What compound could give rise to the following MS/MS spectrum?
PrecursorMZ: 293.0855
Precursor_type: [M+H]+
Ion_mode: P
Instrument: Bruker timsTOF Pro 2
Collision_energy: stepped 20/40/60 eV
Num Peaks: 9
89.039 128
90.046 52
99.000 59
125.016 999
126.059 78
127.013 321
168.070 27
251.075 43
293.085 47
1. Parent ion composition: C15H15ClFN2O+
2. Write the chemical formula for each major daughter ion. 126.059 C6H7FN2+; 125.016 C7H6Cl+; 89.039 C7H5+
3. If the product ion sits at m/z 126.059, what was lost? C9H8ClO
4. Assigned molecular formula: C15H14ClFN2O
5. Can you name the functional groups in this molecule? amide; aniline nitrogen; benzene ring; aryl fluoride; aryl chloride
6. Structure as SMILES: CC(=O)Nc1cc(NCc2ccccc2Cl)ccc1F
7. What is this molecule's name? N-(5-{[(2-chlorophenyl)methyl]amino}-2-fluorophenyl)acetamide
